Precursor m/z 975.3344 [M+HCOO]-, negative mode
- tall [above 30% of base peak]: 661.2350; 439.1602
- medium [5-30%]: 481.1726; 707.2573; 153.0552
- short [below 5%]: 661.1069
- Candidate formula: C42H58O23
- Formula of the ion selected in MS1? C43H59O25-
- Putative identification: Gymnoside III
- Identify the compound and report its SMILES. CC(=O)OCC1OC(OC(CC(=O)OCc2ccc(OC3OC(CO)C(O)C(O)C3O)cc2)(CC(C)C)C(=O)OCc2ccc(OC3OC(CO)C(O)C(O)C3O)cc2)C(O)C(O)C1O
- In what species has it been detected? Gymnadenia conopsea
- MS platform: Orbitrap ID-X
- Which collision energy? NCE 15%
